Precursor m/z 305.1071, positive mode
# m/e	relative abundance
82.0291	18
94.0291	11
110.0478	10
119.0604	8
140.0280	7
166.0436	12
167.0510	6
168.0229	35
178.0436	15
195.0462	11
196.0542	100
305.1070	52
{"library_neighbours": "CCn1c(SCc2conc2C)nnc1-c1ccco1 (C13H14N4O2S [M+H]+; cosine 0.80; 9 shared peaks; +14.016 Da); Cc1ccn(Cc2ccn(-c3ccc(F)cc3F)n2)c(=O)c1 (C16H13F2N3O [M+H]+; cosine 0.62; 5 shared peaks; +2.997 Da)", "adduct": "[M+H]+", "formula": "C14H16N4O2S", "smiles": "CCc1nocc1CSc1nnc(-c2ccco2)n1CC", "instrument": "Bruker timsTOF Pro 2", "collision_energy": "stepped 20/40/60 eV", "ccs": "170.3"}
